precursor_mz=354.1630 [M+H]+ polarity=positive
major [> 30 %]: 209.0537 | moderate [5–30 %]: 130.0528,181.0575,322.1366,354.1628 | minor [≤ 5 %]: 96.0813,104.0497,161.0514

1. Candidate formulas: C19H25ClFNO2 (-0.2 ppm), C8H23F3N7O3P (+1.5 ppm), C17H21F2N3O3 (+1.8 ppm), C11H23F4N3O5 (-4.7 ppm), C10H18F3N9O2 (+6.1 ppm); 54 CHNOPSFCl formulas within 10 ppm
2. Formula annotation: C17H21F2N3O3
3. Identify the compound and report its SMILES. COC1(CO)CCCN(C(=O)c2ccc3c(c2)nc(C(F)F)n3C)C1
4. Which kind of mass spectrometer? Bruker timsTOF Pro 2
5. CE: stepped 20/40/60 eV
6. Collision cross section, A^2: 183.2
